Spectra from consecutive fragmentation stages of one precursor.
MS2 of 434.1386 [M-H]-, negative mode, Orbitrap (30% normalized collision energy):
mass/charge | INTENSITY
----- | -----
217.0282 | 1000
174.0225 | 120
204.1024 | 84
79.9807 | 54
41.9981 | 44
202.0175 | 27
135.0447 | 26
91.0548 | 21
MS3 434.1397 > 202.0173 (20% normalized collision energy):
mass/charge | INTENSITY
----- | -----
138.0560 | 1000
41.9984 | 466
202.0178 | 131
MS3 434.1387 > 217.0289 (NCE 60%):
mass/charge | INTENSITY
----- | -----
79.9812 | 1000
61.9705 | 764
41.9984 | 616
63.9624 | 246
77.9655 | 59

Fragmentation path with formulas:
C20H24N3O6S- -(C13H16N2O2)-> C7H8NO4S-
C20H24N3O6S- -(C13H15NO2)-> C7H9N2O4S-
What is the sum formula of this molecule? C20H25N3O6S
What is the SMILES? Cc1oc(C)c(S(N)(=O)=O)c1C(=O)NCC(C(=O)N1CCOCC1)c1ccccc1
